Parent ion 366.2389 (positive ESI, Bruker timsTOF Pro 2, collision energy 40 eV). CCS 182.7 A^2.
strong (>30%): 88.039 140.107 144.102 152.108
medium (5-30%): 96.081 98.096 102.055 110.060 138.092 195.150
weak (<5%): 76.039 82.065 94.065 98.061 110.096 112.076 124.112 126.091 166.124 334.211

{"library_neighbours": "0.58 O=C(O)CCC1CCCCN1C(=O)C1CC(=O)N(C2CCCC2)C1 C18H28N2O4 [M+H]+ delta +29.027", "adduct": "[M+H]+", "neutral_mass": "365.2315", "formula": "C19H31N3O4", "smiles": "COC(=O)NC(CC(C)C)C(=O)N1CCC2C(CCC(=O)N2C2CC2)C1"}
